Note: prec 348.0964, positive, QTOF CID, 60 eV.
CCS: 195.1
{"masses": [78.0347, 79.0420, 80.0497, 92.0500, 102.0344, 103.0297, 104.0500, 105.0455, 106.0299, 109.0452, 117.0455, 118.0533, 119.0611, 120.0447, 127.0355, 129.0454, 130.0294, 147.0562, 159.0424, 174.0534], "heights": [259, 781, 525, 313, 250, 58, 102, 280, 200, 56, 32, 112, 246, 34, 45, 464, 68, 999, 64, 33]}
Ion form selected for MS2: [M+H]+
Exact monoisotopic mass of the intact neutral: 347.0882
Provide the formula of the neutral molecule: C17H12F3N3O2
What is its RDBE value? 12
Substructures: amide; benzene ring; pyridine; trifluoromethyl
Enter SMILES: Cc1cc(NC(=O)c2cc(-c3cccnc3)on2)cc(C(F)(F)F)c1
Compound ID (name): N-[3-methyl-5-(trifluoromethyl)phenyl]-5-(pyridin-3-yl)-1,2-oxazole-3-carboxamide
